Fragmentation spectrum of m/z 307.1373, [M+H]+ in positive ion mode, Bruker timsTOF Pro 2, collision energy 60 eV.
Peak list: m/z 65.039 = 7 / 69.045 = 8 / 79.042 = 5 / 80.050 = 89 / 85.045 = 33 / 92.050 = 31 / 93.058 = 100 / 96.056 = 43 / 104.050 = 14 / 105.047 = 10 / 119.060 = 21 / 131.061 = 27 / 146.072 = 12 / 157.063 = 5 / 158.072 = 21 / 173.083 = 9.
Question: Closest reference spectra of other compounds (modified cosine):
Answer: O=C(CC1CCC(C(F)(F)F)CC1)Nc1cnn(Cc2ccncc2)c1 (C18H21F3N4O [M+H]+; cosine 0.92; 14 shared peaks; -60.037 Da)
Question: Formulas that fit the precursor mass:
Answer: C12H17F3N4O2 (-1.1 ppm), C15H16F2N4O (+2.6 ppm), C16H25Cl2F (-5.6 ppm); 33 CHNOPSFCl formulas within 10 ppm
Question: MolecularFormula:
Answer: C15H16F2N4O
Question: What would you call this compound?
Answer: 3,3-difluoro-N-{1-[(pyridin-4-yl)methyl]-1H-pyrazol-4-yl}cyclopentane-1-carboxamide
Question: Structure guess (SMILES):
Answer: O=C(Nc1cnn(Cc2ccncc2)c1)C1CCC(F)(F)C1
